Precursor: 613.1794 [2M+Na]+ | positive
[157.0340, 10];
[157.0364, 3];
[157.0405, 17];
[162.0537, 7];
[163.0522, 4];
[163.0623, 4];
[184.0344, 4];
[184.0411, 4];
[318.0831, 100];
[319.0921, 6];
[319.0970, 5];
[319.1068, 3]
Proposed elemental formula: C16H13N3O3. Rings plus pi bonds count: 12. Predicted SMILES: Cc1ccn(Cc2nc(-c3ccco3)oc2C)c(=O)c1C#N. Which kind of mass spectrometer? Bruker timsTOF Pro 2. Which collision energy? 60 eV. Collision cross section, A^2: 223.9.
